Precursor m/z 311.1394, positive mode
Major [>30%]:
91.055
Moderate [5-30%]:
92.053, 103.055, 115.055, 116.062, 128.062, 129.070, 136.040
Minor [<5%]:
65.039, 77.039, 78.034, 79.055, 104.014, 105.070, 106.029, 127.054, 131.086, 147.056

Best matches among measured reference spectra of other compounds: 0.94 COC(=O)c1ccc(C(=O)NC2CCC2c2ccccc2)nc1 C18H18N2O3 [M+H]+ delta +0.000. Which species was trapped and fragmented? [M+H]+. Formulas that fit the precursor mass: C18H18N2O3 (+1.2 ppm), C10H19F5N2O3 (+1.7 ppm), C8H16F2N8O3 (+2.5 ppm), C15H25ClF2S (-4.0 ppm), C16H23O4P (-4.1 ppm); 40 CHNOPSFCl formulas within 10 ppm. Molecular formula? C18H18N2O3. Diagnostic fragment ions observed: 91.055 = benzyl/tropylium, 77.039 = phenyl. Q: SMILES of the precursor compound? COC(=O)c1cccc(C(=O)NC2CCC2c2ccccc2)n1. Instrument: Bruker timsTOF Pro 2. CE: 60 eV. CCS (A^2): 173.9.
